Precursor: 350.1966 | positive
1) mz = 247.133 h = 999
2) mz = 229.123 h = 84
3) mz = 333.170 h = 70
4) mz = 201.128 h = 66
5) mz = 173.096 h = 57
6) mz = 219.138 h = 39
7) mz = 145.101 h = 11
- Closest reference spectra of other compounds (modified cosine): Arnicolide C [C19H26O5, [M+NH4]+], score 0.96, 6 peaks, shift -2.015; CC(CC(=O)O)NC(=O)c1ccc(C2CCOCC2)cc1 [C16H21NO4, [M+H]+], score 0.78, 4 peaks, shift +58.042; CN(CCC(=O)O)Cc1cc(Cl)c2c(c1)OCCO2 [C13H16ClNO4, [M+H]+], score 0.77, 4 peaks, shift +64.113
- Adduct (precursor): [M+NH4]+
- Possible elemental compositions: C19H24O5 (+1.2 ppm), C10H18F2N10O (-1.6 ppm), C17H26F2O2S (+1.9 ppm); 22 CHNOPSFCl formulas within 5 ppm
- What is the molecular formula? C19H24O5
- Can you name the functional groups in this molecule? ester; lactone; ketone
- Putative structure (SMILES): C=C(C)C(=O)OC1C2C(CC(C)C3C=CC(=O)C31C)OC(=O)C2C
- Compound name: Arnicolide D
- What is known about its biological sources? Arnica montana, Arnica acaulis
- Which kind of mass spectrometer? Orbitrap ID-X
- CE: 15% (normalized)
